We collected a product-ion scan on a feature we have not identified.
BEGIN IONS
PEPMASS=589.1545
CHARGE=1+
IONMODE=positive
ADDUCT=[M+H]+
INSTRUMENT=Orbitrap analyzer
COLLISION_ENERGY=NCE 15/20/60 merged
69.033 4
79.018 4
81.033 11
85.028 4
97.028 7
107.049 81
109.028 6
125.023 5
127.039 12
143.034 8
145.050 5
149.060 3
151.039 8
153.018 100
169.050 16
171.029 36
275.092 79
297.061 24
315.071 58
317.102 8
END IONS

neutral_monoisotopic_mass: 588.1479. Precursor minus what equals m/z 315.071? C15H14O5. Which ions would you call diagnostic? 107.049 = hydroxybenzyl. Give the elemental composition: C28H28O14. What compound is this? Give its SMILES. O=C(OCC1OC(Oc2cc(O)c(C(=O)CCc3ccc(O)cc3)c(O)c2)C(O)C(O)C1O)c1cc(O)c(O)c(O)c1.
